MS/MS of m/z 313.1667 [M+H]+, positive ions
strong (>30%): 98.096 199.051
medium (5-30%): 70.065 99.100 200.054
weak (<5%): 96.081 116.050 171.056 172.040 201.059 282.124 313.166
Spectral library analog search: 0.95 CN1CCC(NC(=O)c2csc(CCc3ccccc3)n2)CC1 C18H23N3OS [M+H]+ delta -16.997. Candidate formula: C17H20N4O2. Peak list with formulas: 199.051 C11H7N2O2+, 171.056 C10H7N2O+, 98.096 C6H12N+, 96.081 C6H10N+, 70.065 C4H8N+. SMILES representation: C(=O)(NC1CCCN(C)C1)c1cccnc1Oc1cccnc1. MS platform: Bruker timsTOF Pro 2. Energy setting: 40 eV. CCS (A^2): 179.3.
